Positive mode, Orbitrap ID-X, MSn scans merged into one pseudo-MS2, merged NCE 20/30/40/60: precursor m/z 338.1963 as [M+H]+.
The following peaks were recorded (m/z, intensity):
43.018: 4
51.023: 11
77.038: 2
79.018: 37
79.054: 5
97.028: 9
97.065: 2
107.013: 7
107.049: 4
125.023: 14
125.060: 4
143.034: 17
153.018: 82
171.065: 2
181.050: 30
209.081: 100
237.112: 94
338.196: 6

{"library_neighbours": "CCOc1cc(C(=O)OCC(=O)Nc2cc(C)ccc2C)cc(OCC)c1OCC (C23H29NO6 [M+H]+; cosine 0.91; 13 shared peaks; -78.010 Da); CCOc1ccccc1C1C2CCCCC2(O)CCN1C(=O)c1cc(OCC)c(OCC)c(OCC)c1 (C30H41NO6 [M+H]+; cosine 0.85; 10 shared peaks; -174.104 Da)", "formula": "C18H27NO5", "diagnostic_ions": "77.038 = phenyl", "rdbe": "6", "smiles": "CCOc1cc(C(=O)NCC2CCCO2)cc(OCC)c1OCC", "name": "3,4,5-triethoxy-N-(tetrahydro-2-furanylmethyl)benzamide"}
